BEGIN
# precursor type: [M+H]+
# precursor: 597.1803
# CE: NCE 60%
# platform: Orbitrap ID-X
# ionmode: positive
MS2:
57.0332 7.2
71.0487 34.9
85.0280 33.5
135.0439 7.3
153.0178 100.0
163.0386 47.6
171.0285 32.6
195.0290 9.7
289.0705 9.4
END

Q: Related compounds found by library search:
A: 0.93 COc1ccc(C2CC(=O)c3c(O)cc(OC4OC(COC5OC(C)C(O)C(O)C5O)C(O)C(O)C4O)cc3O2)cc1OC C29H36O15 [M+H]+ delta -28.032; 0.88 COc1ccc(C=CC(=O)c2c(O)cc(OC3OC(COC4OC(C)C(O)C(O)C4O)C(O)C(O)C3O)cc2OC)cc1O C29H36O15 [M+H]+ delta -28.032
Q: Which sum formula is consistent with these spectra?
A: C27H32O15
Q: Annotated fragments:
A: 171.0285 C7H7O5+; 163.0386 C9H7O3+; 153.0178 C7H5O4+; 85.0280 C4H5O2+; 71.0487 C4H7O+
Q: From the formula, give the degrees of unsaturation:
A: 12
Q: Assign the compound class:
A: Phenylpropanoids and polyketides > Flavonoids
Q: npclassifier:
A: Shikimates and Phenylpropanoids / Flavonoids
Q: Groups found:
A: ketone; phenol; alcohol; glycoside; benzene ring
Q: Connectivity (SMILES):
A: C1C(=O)c2c(O)cc(OC3OC(CO)C(O)C(O)C3OC3OC(C)C(O)C(O)C3O)cc2OC1c1ccc(O)c(O)c1
Q: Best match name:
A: Neoeriocitrin
Q: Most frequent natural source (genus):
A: Citrus
